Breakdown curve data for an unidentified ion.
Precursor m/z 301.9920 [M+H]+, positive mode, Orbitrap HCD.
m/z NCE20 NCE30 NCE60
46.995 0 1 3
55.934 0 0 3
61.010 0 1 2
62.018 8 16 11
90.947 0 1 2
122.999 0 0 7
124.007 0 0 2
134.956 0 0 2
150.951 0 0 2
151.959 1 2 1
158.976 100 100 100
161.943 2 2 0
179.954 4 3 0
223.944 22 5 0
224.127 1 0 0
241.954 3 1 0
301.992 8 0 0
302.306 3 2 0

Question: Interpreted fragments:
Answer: 158.976 C7H5Cl2+
Question: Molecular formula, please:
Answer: C11H9Cl2N3OS
Question: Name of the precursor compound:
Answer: 3-((2,4-dichlorobenzyl)thio)-6-methyl-1,2,4-triazin-5(4H)-one
Question: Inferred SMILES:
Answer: Cc1n[nH]c(SCc2ccc(Cl)cc2Cl)nc1=O
